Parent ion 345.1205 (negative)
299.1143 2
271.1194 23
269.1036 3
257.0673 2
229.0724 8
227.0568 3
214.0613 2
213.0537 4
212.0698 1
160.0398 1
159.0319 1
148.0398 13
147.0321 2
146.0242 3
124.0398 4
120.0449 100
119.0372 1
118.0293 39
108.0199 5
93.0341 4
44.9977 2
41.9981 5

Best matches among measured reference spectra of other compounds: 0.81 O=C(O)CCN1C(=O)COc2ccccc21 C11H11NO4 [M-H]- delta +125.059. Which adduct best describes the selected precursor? [M+HCOO]-. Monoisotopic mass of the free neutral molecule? 300.1222. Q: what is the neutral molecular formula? C15H16N4O3. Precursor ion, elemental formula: C16H17N4O5-. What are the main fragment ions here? 271.1194 C14H15N4O2-; 229.0724 C11H9N4O2-; 148.0398 C8H6NO2-; 120.0449 C7H6NO-; 118.0293 C7H4NO-; 108.0199 C4H2N3O-; 93.0341 C6H5O-; 41.9981 CNO-. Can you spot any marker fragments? 41.9981 = cyanate. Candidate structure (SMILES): CC(C)n1cc(NC(=O)c2ccc3c(c2)NC(=O)CO3)cn1. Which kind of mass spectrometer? Orbitrap ID-X. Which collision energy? 60% (normalized).
